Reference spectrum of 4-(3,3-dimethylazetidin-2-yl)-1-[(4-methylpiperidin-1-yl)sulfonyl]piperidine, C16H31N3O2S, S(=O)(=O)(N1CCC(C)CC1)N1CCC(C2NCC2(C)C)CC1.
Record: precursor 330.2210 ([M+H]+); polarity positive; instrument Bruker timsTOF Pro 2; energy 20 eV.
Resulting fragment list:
30-100% at m/z 231.116 [C10H19N2O2S+] / 301.195 [C15H29N2O2S+] / 330.221 [C16H32N3O2S+].
5-30% at m/z 100.113 [C6H14N+] / 303.193.
0-5% at m/z 152.144 [C10H18N+] / 191.086 / 233.114 / 313.195 [C16H29N2O2S+].
CCS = 178.1
